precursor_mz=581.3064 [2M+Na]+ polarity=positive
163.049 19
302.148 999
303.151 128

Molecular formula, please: C14H21N3O3
What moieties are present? carboxylic acid, amide, piperidine, pyrazole
What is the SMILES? Cc1cc(C(=O)N2CCCCC2CCC(=O)O)nn1C
Which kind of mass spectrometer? Bruker timsTOF Pro 2
Collision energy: 40 eV
CCS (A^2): 235.2
